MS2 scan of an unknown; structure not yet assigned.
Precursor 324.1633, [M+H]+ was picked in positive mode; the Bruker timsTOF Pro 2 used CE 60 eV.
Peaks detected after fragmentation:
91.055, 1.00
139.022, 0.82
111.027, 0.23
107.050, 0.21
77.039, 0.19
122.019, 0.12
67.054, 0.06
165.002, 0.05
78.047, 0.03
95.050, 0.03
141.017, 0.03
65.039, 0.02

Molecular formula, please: C17H25NO3S
Putative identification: N-[(1-methylcyclobutyl)methyl]-2-[4-(propane-2-sulfonyl)phenyl]acetamide
Assigned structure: CC(C)S(=O)(=O)c1ccc(CC(=O)NCC2(C)CCC2)cc1
